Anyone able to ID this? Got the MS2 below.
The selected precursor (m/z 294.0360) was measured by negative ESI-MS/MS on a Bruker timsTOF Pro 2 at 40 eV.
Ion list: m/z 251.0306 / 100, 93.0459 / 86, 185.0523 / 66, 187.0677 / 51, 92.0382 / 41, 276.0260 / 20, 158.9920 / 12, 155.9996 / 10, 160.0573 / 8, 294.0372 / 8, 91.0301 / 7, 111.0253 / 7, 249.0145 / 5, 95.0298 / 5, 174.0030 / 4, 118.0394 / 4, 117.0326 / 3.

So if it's [M-H]-, the molecule itself is 294.0360 + 1.0073 = 295.0433 Da.
There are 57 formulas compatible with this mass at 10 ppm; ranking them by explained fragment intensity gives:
C12H10FN3O3S +2.0 ppm, 99%
C7H11ClFN7OS +4.9 ppm, 97%
C8H9F3N5O2P -4.5 ppm, 91%
C9H9ClF3N5O -5.1 ppm, 91%
C9H11F2N3O4S -1.9 ppm, 82%
Rather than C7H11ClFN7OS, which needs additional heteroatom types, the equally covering C12H10FN3O3S is selected (+2.0 ppm, RDBE 9).
Interpreting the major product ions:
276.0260 C12H7FN3O2S-, loss of water (H2O)
251.0306 C11H8FN2O2S-, loss of isocyanic acid (CHNO)
158.9920 C6H4FO2S-, loss of C6H5N3O
155.9996 C5H4N2O2S-, loss of C7H5FNO
93.0459 C5H5N2-, loss of C7H4FNO3S
92.0382 C5H4N2-, loss of C7H5FNO3S
91.0301 C5H3N2-, loss of C7H6FNO3S
Substructures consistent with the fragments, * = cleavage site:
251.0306 *c1ccncc1NS(=O)(=O)c1ccc(F)cc1
158.9920 *S(=O)(=O)c1ccc(F)cc1
155.9996 *c1ccncc1NS(*)(=O)=O
93.0459 *Nc1cnccc1*
In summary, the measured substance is NC(=O)c1ccncc1NS(=O)(=O)c1ccc(F)cc1, of composition C12H10FN3O3S.
A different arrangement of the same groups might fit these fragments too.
